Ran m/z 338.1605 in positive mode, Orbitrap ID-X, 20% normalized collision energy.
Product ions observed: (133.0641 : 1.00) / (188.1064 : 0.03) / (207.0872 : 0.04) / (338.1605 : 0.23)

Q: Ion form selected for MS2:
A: [M+H]+
Q: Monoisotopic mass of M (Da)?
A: 337.1539
Q: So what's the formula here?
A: C18H19N5O2
Q: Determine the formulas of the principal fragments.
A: 188.1064 C12H14NO+
Q: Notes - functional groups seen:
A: amide, benzene ring, pyrimidine
Q: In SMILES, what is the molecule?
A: Cc1ccc(C(=O)N2CC(Oc3cc(C)nc4ncnn34)C2)c(C)c1
